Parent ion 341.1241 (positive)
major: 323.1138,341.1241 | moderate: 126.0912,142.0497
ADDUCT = [M+H]+
NEUTRAL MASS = 340.1172
FORMULA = C17H16N4O4
FRAGMENTS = 323.1138 C17H15N4O3+
NEUTRAL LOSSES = H2O (water) to 323.1138
SMILES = Cc1noc(C)c1C(=O)Nc1cccc(-n2ncc(C(=O)O)c2C)c1
INSTRUMENT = Orbitrap ID-X
COLLISION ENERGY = NCE 20
